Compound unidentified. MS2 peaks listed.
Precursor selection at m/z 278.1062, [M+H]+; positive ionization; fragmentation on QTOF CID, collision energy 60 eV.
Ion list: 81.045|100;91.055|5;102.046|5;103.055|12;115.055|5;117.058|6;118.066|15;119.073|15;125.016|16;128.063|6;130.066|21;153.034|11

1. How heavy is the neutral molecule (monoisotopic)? 277.0982
2. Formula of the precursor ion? C14H17ClN3O+
3. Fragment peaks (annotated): 130.066 C9H8N+; 125.016 C7H6Cl+; 81.045 C4H5N2+
4. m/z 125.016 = C7H6Cl+
5. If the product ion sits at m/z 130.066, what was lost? C5H9ClN2O
6. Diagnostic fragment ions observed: 125.016 = chlorobenzyl, 91.055 = benzyl/tropylium
7. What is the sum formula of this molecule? C14H16ClN3O
8. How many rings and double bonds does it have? 8
9. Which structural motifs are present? tertiary amine; benzene ring; morpholine; imidazole; aryl chloride
10. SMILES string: Clc1ccc(C2CN(Cc3c[nH]cn3)CCO2)cc1
